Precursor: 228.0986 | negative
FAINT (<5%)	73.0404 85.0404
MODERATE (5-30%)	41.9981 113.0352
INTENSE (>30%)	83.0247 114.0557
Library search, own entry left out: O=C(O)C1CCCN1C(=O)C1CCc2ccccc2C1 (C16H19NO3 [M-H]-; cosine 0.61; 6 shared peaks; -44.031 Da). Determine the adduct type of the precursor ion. [M-H]-. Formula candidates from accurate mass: C7H17F2N3OS (-0.7 ppm), C9H15N3O4 (-1.7 ppm), C10H16FN3S (+4.3 ppm). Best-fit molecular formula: C9H15N3O4. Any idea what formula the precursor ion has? C9H14N3O4-. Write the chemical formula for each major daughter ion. 114.0557 C5H8NO2-, 113.0352 C4H5N2O2-, 85.0404 C3H5N2O-, 83.0247 C3H3N2O-, 41.9981 CNO-. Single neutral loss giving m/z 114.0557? C4H6N2O2. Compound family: Amino acids, peptides, and analogues. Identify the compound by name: H-Gly-Gly-Pro-OH. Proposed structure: NCC(=O)NCC(=O)N1CCCC1C(=O)O. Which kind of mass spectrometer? Orbitrap ID-X. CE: NCE 60%.
